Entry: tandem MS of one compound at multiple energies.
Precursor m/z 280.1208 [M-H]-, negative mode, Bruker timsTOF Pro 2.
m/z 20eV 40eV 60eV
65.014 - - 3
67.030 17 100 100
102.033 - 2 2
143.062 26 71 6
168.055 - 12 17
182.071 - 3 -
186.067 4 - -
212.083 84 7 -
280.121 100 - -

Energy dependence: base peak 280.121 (C15H14N5O-) at low CE -> 67.030 (C3H3N2-) at high CE.
{"formula": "C15H15N5O", "smiles": "c1cn(CCNC(=O)c2cc(-c3ccccc3)[nH]n2)cn1", "name": "N-[2-(1H-imidazol-1-yl)ethyl]-5-phenyl-1H-pyrazole-3-carboxamide"}
